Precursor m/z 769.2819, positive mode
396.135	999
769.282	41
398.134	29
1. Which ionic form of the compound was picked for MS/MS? [2M+Na]+
2. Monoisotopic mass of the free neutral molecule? 373.1460
3. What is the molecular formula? C19H23N3O3S
4. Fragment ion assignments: 396.135 C19H23N3NaO3S+
5. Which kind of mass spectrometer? Bruker timsTOF Pro 2
6. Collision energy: 20 eV
7. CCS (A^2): 263.0
